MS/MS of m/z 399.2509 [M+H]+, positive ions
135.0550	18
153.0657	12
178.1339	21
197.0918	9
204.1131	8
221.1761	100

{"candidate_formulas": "C18H31FN6O3 (-1.4 ppm), C21H30N6O2 (+1.5 ppm), C20H40ClFO2S (+3.7 ppm), C26H32F2O (+3.8 ppm), C23H36F2OS (-4.7 ppm); 28 CHNOPSFCl formulas within 5 ppm", "formula": "C21H30N6O2", "precursor_ion": "C21H31N6O2+", "groups": "amide, piperazine, pyrazole, pyrimidine", "smiles": "Cc1cc(N2CCN(C(=O)c3n[nH]c4c3CC(C)OC4C)CC2)nc(C(C)C)n1", "instrument": "Orbitrap ID-X", "collision_energy": "NCE 60"}
